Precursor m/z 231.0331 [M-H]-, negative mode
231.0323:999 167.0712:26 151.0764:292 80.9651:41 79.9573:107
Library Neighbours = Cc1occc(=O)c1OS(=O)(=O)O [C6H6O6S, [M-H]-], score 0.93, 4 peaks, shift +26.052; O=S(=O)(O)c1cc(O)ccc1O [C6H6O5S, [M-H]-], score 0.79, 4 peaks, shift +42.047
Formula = C9H12O5S
Fragments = 151.0764 C9H11O2-; 80.9651 HO3S-; 79.9573 O3S-
Neutral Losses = O3S (sulfur trioxide) to 151.0764
Diagnostic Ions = 79.9573 = SO3 radical anion
Groups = phenol, sulfate ester, benzene ring
Smiles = Cc1cc(OS(=O)(=O)O)c(C)c(O)c1C
Instrument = Orbitrap ID-X
Collision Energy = 20% (normalized)
